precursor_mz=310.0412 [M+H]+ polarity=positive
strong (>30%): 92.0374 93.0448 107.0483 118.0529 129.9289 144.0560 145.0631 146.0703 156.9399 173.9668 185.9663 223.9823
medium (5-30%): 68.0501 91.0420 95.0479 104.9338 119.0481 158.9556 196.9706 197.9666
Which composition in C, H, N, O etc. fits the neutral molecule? C10H12BrN7. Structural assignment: NC1CN(c2ncc(Br)cn2)CC1n1ccnn1. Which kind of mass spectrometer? Bruker timsTOF Pro 2. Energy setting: 60 eV. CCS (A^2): 163.3.
